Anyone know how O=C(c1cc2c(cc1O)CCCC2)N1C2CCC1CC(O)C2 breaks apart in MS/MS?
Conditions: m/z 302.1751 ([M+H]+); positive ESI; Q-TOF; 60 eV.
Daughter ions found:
over 30%: m/z 175.0759 / 91.0549
5 to 30%: m/z 107.0499 / 77.0393 / 119.0863 / 132.0575 / 117.0705
